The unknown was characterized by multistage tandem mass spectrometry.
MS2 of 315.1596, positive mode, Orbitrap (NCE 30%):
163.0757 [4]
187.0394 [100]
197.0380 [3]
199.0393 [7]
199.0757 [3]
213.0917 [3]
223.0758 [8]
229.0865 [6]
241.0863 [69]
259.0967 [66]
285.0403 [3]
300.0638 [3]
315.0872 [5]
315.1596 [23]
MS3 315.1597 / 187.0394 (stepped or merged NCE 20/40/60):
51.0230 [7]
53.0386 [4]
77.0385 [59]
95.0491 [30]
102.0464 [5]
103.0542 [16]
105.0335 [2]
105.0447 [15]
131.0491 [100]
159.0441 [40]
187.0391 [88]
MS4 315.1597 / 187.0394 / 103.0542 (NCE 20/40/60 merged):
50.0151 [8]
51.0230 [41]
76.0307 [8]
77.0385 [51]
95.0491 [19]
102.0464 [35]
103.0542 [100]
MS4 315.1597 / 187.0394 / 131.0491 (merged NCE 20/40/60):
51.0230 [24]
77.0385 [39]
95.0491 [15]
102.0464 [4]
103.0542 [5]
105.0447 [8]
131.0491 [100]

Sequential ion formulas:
C19H23O4+, minus C8H16O gives C11H7O3+, minus C2O2 gives C9H7O+
{"adduct": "[M+H]+", "formula": "C19H22O4", "class": "Coumarins and derivatives / Furanocoumarins", "smiles": "CC(C)=CCc1c2c(cc3ccc(=O)oc13)CC(C(C)(C)O)O2"}
